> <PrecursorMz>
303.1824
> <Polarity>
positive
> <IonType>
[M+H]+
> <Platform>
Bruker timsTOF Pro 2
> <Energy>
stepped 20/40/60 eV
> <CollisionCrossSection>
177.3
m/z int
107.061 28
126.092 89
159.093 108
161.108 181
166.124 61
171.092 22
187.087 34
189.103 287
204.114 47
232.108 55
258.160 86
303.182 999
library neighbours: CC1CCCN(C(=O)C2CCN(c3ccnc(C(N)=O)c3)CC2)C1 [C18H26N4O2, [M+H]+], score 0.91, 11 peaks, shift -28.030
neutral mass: 302.1743
formula: C16H22N4O2
precursor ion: C16H23N4O2+
fragments: 258.160 C15H20N3O+; 232.108 C12H14N3O2+; 204.114 C11H14N3O+; 189.103 C11H13N2O+; 166.124 C10H16NO+; 161.108 C10H13N2+; 159.093 C10H11N2+; 126.092 C7H12NO+
smiles: NC(=O)c1cc(N2CCC(C(=O)N3CCCC3)CC2)ccn1
